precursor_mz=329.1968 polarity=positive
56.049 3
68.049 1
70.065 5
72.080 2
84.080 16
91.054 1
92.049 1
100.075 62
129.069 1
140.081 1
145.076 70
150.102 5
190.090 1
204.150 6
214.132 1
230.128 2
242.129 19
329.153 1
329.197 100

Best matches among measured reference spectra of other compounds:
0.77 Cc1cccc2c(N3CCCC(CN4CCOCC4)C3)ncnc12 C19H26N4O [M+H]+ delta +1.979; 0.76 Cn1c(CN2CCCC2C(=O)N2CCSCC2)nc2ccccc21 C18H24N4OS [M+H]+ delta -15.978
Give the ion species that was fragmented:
[M+H]+
Candidate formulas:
C14H29FO7 (-0.6 ppm), C18H24N4O2 (-1.2 ppm), C10H26ClFN8O (-2.1 ppm); 17 CHNOPSFCl formulas within 5 ppm
Which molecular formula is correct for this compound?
C18H24N4O2
Best-matching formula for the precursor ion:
C18H25N4O2+
What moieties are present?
amide, tertiary amine, benzene ring, morpholine, pyrrolidine, imidazole
Candidate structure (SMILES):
O=C(Cn1c(CN2CCOCC2)nc2ccccc21)N1CCCC1
Instrument:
Orbitrap ID-X
Collision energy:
NCE 20/45/60 merged
